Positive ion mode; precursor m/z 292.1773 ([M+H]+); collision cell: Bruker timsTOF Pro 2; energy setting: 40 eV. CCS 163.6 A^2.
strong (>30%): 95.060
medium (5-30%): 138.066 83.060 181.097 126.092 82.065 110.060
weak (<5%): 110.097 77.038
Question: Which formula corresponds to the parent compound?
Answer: C14H21N5O2
Question: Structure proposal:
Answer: n1cc(CNC(=O)NCc2c(CC)noc2CC)cn1C
Question: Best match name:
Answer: 3-[(3,5-diethyl-1,2-oxazol-4-yl)methyl]-1-[(1-methyl-1H-pyrazol-4-yl)methyl]urea
